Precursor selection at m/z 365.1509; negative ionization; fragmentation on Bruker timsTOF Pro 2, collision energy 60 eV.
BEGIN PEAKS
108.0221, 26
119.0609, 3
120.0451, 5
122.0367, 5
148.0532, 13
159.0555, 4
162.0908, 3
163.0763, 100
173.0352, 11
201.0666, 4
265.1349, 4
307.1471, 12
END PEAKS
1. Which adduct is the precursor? [M-H]-
2. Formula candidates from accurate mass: C21H22N2O4 (+0.6 ppm), C16H22F4N2O3 (+4.2 ppm), C15H31N2O2PS2 (+4.7 ppm), C14H22ClF3N6 (+9.6 ppm); 80 CHNOPSFCl formulas within 10 ppm
3. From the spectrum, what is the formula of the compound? C21H22N2O4
4. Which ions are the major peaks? 163.0763 C10H11O2-, 148.0532 C9H8O2-, 108.0221 C6H4O2-
5. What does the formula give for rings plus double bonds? 12
6. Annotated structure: CC1(C)Cc2cccc(OCC(=O)Nc3ccc4c(c3)NC(=O)CC4)c2O1
7. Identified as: 2-[(2,2-dimethyl-2,3-dihydro-1-benzofuran-7-yl)oxy]-N-(2-oxo-1,2,3,4-tetrahydroquinolin-7-yl)acetamide
